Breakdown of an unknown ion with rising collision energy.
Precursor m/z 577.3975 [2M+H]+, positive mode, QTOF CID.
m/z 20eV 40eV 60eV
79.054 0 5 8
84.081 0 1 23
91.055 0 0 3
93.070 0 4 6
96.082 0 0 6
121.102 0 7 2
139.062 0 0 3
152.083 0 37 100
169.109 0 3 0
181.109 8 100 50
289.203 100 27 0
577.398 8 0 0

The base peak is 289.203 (C16H25N4O+) when the collision energy is low and 152.083 (C7H10N3O+) when it is high.
Annotated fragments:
289.203 C16H25N4O+, 181.109 C8H13N4O+, 152.083 C7H10N3O+, 84.081 C5H10N+
Give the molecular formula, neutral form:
C16H24N4O
Record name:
4-(2,3-dicyclopropylazetidine-1-carbonyl)-5-methyl-1-(propan-2-yl)-1H-1,2,3-triazole
Structure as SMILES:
Cc1c(C(=O)N2CC(C3CC3)C2C2CC2)nnn1C(C)C
